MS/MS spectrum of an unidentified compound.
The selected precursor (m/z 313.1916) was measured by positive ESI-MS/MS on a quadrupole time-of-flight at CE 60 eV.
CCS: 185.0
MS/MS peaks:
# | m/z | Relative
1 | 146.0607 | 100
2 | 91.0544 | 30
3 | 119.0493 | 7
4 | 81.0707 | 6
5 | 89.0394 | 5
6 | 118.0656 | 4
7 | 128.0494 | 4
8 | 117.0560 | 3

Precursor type [M+H-H2O]+; M(neutral) = 313.1916 + 17.0033 = 330.1949 Da.
Neutral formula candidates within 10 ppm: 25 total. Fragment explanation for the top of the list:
C12H26N8OS -0.4 ppm, 97%
C19H26N2O3 +1.7 ppm, 100%
C14H27ClN6O +4.2 ppm, 97%
C13H27N6O2P +4.8 ppm, 97%
Taking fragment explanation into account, C19H26N2O3 ranks highest (+1.7 ppm; RDBE 8).
Fragment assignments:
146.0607 C9H8NO+, loss of C10H17NO
128.0494 C9H6N+, loss of C10H19NO2
119.0493 C8H7O+, loss of C11H18N2O
118.0656 C8H8N+, loss of C11H17NO2
91.0544 C7H7+, loss of C12H18N2O2; benzyl/tropylium
89.0394 C7H5+, loss of C12H20N2O2
81.0707 C6H9+, loss of C13H16N2O2
What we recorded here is N-(2-cyclohexyl-2-hydroxypropyl)-2-(1-oxo-2,3-dihydro-1H-isoindol-2-yl)acetamide, with formula C19H26N2O3 and SMILES CC(O)(CNC(=O)CN1Cc2ccccc2C1=O)C1CCCCC1.
